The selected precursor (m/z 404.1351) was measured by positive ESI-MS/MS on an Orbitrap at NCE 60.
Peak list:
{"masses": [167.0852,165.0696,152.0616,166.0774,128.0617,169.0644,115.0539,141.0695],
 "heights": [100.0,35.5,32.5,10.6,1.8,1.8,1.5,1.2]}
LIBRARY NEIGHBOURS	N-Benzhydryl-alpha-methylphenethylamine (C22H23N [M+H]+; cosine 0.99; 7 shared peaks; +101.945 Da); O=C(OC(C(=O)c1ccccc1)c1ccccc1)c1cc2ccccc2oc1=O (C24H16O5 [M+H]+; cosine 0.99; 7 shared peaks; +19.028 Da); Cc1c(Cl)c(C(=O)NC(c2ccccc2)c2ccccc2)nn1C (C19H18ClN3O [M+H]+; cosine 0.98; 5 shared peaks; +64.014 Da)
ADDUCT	[M+H]+
FORMULA	C21H17N5O4
PRECURSOR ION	C21H18N5O4+
SMILES	O=C(O)Cn1cnc2c(NC(=O)OC(c3ccccc3)c3ccccc3)ncnc21
